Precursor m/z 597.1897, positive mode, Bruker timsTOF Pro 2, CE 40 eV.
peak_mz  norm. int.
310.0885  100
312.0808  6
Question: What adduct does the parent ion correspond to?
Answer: [2M+Na]+
Question: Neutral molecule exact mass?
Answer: 287.0991
Question: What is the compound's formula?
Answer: C13H18FNO3S
Question: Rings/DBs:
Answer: 5
